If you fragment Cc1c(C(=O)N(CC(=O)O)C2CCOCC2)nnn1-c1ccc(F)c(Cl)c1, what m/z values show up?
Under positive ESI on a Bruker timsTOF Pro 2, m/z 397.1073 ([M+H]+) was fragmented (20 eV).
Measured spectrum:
85.0653	4 C5H9O+,
170.0171	4,
184.0333	7,
210.0121	8,
228.0228	8,
238.0185	8 C10H6ClFN3O+,
239.0397	9,
243.0335	4,
256.0291	8,
267.0456	19,
285.0441	8,
295.0399	5,
313.0509	100 C12H11ClFN4O3+,
325.0512	10 C13H11ClFN4O3+,
367.0974	2 C16H17ClFN4O3+,
397.1083	22 C17H19ClFN4O4+
CCS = 193.5
